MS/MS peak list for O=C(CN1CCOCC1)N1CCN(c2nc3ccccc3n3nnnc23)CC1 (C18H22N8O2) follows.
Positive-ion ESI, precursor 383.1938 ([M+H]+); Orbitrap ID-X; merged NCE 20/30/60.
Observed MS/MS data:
# large (over 30%)
100.0754 [C5H10NO+]
# medium (5 to 30%)
70.0648 [C4H8N+] / 56.0492 [C3H6N+] / 383.1937 [C18H23N8O2+]
# small (up to 5%)
171.1128 [C8H15N2O2+] / 72.0804 [C4H10N+]
